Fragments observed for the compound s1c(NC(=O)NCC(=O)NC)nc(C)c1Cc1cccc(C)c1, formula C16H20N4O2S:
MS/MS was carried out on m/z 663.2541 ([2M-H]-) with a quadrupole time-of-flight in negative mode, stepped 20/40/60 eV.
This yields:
strong (>30%): 113.035 [C4H5N2O2-]
medium (5-30%): 112.010 [C4H4N2S-] 217.076
